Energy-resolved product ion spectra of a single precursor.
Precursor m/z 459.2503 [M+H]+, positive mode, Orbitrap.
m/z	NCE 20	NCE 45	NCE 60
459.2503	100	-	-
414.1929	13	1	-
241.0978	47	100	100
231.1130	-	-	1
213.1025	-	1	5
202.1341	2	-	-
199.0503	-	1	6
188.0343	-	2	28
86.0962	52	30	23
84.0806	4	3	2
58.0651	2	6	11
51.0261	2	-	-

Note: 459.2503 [C26H31N6O2+] is the top peak at low CE, replaced by 241.0978 [C14H13N2O2+] once the energy is high.
FRAGMENTS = 414.1929 C24H24N5O2+, 241.0978 C14H13N2O2+, 86.0962 C5H12N+, 58.0651 C3H8N+
FORMULA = C26H30N6O2
SMILES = CC1CCNC(=O)c2cc3ccc(C(=O)Nc4nc5ccccc5n4CCCN(C)C)cc3n21
